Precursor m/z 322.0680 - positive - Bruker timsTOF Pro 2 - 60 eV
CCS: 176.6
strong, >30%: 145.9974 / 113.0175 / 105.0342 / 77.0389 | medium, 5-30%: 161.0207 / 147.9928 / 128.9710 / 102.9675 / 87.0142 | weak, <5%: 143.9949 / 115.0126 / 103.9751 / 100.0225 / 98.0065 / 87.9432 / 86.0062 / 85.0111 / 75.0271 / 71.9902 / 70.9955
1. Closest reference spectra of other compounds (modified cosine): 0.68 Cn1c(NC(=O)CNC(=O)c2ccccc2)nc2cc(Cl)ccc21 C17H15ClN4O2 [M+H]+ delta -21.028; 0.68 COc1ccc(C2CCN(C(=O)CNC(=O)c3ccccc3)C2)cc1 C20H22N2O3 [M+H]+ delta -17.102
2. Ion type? [M+H]+
3. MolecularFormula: C14H15N3O2S2
4. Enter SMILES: CSc1sc(NC(=O)CNC(=O)c2ccccc2)nc1C
